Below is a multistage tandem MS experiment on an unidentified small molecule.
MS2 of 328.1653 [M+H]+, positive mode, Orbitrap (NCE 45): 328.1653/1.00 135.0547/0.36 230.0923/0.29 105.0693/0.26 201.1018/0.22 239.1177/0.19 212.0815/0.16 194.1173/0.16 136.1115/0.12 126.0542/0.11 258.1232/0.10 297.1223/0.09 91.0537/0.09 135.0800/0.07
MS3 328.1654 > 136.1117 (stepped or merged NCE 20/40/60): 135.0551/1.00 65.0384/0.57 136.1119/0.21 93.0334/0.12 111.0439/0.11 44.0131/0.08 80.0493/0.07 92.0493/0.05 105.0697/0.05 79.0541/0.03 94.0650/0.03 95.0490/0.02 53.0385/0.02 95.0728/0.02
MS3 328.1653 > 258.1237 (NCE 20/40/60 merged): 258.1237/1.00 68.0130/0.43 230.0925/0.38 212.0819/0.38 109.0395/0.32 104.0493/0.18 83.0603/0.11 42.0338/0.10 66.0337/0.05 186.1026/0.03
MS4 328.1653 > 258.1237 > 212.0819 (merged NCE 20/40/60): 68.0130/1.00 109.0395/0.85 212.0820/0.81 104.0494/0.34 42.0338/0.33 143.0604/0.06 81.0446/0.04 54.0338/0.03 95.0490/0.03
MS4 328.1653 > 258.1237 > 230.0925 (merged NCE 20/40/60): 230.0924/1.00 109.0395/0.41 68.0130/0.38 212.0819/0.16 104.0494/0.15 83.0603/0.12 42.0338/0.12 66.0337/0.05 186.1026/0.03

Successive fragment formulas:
C18H22N3O3+ -(C9H8N2O3)-> C9H14N+
C18H22N3O3+ -(C4H6O)-> C14H16N3O2+ -(C2H4)-> C12H12N3O2+
Formula	C18H21N3O3
Smiles	C1CC2CC3(CC1N2c1nc2ccccc2o1)CN(C)C(=O)CO3
